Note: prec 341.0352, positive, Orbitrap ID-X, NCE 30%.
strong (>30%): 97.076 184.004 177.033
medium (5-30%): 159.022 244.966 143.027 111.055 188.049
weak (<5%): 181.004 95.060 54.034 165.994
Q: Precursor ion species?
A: [M+H]+
Q: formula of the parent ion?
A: C10H12F3N4O2S2+
Q: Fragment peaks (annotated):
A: 244.966 C5H4F3N2O2S2+, 188.049 C6H10N3O2S+, 181.004 C5H4F3N2S+, 159.022 C5H7N2O2S+, 143.027 C5H7N2OS+, 97.076 C5H9N2+, 95.060 C5H7N2+
Q: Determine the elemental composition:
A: C10H11F3N4O2S2
Q: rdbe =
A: 6
Q: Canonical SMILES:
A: Cc1cnn(C)c1S(=O)(=O)NCc1nc(C(F)(F)F)cs1
